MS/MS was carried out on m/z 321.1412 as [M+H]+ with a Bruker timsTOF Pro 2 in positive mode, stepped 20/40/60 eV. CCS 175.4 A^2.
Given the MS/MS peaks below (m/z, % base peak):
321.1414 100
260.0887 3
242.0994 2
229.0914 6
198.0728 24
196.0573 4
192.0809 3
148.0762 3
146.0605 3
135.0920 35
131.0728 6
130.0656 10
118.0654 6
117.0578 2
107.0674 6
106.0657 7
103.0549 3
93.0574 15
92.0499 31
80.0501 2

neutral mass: 320.1336
fragments: 198.0728 C10H10F2NO+; 135.0920 C8H11N2+; 92.0499 C6H6N+
formula: C17H18F2N2O2
smiles: FC(F)Oc1cccc(C2CN(Cc3ccccn3)CCO2)c1
